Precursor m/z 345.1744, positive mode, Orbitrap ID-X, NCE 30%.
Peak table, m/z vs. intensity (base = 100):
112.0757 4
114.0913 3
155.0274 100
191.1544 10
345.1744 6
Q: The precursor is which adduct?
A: [M+H]+
Q: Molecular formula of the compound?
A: C18H24N4OS
Q: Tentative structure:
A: CCNc1ncc(C(=O)N2CCN(c3ccccc3)CC2CC)s1
